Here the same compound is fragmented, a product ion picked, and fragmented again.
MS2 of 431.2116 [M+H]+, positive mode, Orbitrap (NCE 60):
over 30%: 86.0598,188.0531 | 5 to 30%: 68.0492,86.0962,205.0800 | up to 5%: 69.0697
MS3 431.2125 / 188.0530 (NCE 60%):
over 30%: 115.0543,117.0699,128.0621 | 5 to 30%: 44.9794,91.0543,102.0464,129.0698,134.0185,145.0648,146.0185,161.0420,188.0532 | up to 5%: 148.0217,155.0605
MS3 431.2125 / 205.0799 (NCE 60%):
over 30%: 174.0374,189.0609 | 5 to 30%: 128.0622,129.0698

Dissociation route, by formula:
C22H31N4O3S+, minus C11H21N3O3 gives C11H10NS+
C22H31N4O3S+, minus C11H18N2O3 gives C11H13N2S+
Anyone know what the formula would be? C22H30N4O3S. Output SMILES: Cc1ncsc1-c1ccc(CNC(=O)C2CC(O)CN2C(=O)C(N)C(C)(C)C)cc1.
